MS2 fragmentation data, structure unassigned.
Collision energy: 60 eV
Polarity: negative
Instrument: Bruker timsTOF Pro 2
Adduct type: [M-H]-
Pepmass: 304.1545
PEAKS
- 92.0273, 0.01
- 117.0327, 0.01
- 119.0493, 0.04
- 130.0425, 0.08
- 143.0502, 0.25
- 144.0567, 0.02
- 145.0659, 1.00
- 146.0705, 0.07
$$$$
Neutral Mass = 305.1627
Precursor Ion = C17H22NO4-
Fragments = 145.0659 C10H9O-; 143.0502 C10H7O-; 130.0425 C9H6O-; 119.0493 C8H7O-
Formula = C17H23NO4
Rdbe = 7
Groups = carboxylic acid, lactam, methoxy, benzene ring
Smiles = CCCCN1C(=O)CCC(C(=O)O)C1c1ccc(OC)cc1
